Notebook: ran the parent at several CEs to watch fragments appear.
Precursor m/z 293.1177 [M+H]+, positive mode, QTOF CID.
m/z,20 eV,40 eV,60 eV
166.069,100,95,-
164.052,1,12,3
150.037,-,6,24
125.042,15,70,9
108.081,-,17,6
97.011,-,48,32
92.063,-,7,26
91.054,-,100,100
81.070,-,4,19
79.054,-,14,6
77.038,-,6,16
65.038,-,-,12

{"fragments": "166.069 C9H12NS+; 164.052 C9H10NS+; 150.037 C8H8NS+; 125.042 C7H9S+; 108.081 C7H10N+; 97.011 C5H5S+; 65.038 C5H5+", "formula": "C12H16N6OS", "smiles": "Cc1nc2c(s1)CCCC2CNC(=O)Cn1cnnn1", "name": "N-[(2-methyl-4,5,6,7-tetrahydro-1,3-benzothiazol-4-yl)methyl]-2-(1H-1,2,3,4-tetrazol-1-yl)acetamide"}
